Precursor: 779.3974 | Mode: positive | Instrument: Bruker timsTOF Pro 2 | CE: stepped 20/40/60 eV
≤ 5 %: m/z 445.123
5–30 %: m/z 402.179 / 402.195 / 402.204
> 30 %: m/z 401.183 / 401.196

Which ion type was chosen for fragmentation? [2M+Na]+. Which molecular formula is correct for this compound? C22H26N4O2.
